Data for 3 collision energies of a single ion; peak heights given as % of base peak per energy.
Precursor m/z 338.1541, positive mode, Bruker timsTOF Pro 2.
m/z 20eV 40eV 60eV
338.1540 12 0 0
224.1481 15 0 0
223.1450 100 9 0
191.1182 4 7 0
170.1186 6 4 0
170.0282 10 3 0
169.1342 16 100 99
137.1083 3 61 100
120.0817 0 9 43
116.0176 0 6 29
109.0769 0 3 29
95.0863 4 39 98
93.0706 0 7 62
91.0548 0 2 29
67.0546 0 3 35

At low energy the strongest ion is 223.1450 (C12H19N2O2+), but at high energy 137.1083 (C8H13N2+) outgrows it.
1. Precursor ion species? [M+H]+
2. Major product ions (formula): 223.1450 C12H19N2O2+; 169.1342 C9H17N2O+; 137.1083 C8H13N2+; 116.0176 C4H6NOS+; 109.0769 C6H9N2+; 95.0863 C7H11+; 93.0706 C7H9+; 91.0548 C7H7+
3. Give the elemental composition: C16H23N3O3S
4. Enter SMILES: COCC1(c2noc(CCn3c(C)csc3=O)n2)CCCCC1
5. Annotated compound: 3-(2-{3-[1-(methoxymethyl)cyclohexyl]-1,2,4-oxadiazol-5-yl}ethyl)-4-methyl-2,3-dihydro-1,3-thiazol-2-one
